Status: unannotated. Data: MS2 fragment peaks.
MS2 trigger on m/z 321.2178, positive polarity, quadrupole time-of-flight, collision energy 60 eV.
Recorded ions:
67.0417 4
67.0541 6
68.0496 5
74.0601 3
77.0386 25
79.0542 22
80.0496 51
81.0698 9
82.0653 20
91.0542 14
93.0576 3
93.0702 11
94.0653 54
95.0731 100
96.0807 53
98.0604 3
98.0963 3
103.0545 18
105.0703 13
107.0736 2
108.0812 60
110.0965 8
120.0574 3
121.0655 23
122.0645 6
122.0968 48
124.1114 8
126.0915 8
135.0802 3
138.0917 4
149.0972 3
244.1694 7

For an [M+H]+ ion, the uncharged species has mass 321.2178 - 1.0073 = 320.2105 Da.
For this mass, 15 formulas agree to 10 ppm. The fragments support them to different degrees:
C18H28N2O3 +1.7 ppm, 99%
C12H29N6O2P +4.9 ppm, 83%
C16H25FN6 -6.1 ppm, 94%
Checked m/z 121.0655 again - fits C8H9O+ under C18H28N2O3, nothing fits under C16H25FN6.
Fragments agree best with C18H28N2O3, which has 6 rings plus double bonds and a +1.7 ppm error.
Candidate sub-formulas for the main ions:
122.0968 C8H12N+, loss of C10H17NO3
108.0812 C7H10N+, loss of C11H19NO3
96.0807 C6H10N+, loss of C12H19NO3
95.0731 C6H9N+, loss of C12H20NO3
94.0653 C6H8N+, loss of C12H21NO3
80.0496 C5H6N+, loss of C13H23NO3
77.0386 C6H5+, loss of C12H24N2O3; phenyl
The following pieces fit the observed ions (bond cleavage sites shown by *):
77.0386 *c1cccc(*)c1
Output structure C(COc1cccc(CC)c1)N1CCCC(O)(CC(=O)NC)C1, formula C18H28N2O3.
